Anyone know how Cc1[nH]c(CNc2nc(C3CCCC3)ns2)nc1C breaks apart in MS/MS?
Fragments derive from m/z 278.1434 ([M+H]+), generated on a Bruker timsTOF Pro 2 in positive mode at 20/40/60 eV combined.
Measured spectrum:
109.076 = 100, 170.075 = 68, 128.053 = 14, 278.144 = 12, 75.002 = 4
